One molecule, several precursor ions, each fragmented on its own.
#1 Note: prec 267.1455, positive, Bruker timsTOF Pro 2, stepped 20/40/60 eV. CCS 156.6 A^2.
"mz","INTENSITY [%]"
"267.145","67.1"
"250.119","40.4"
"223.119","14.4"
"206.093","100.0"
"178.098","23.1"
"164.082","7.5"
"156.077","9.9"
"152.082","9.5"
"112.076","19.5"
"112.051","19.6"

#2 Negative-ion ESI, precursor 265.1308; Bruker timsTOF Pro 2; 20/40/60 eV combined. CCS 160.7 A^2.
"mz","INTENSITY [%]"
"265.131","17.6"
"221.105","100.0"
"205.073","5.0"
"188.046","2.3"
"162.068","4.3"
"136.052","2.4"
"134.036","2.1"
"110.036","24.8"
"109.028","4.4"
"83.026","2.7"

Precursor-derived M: 266.1382 from 267.1455 as [M+H]+; 266.1381 from 265.1308 as [M-H]-.
formula: C12H18N4O3
fragments: from the [M+H]+ precursor, 250.119 C12H16N3O3+, 206.093 C10H12N3O2+, 178.098 C9H12N3O+, 112.076 C6H10NO+, 112.051 C4H6N3O+
smiles: N1C(=O)CCC(Nc2cncc(OCCO)n2)C1C
